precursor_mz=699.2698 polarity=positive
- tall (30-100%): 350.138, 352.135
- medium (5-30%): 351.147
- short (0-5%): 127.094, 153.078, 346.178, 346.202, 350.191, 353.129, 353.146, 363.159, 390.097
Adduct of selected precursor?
[2M+H]+
Exact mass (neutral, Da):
349.1306
What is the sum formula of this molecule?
C16H20ClN5O2
What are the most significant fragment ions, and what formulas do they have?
350.138 C16H21ClN5O2+
Any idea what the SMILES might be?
CCn1cnnc1CNC(=O)NC1CCCOc2cc(Cl)ccc21
What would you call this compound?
1-(8-chloro-2,3,4,5-tetrahydro-1-benzoxepin-5-yl)-3-[(4-ethyl-4H-1,2,4-triazol-3-yl)methyl]urea
Instrument:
Bruker timsTOF Pro 2
Collision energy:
20 eV
CCS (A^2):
246.2
